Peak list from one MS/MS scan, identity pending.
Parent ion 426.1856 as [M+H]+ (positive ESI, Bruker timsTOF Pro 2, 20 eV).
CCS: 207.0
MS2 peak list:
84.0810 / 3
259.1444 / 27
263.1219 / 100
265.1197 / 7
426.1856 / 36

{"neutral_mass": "425.1773", "precursor_ion": "C23H28N3O3S+", "fragments": "263.1219 C14H19N2OS+, 259.1444 C15H19N2O2+", "diagnostic_ions": "84.0810 = tetrahydropyridinium (piperidine type)", "formula": "C23H27N3O3S", "rdbe": "12", "groups": "amide, tertiary amine, thioether, benzene ring, piperidine", "smiles": "CSc1cccc(NC(=O)CN2CCCCC2C(=O)Nc2ccc3c(c2)CCO3)c1"}
